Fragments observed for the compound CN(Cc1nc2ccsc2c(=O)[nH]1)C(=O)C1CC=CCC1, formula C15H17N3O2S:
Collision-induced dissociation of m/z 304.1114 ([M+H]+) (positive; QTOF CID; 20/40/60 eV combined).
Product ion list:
77.039 3
79.054 15
81.070 41
126.001 5
135.002 4
135.985 3
138.001 3
153.013 60
165.012 3
196.055 100
198.051 5
286.103 3
304.112 30
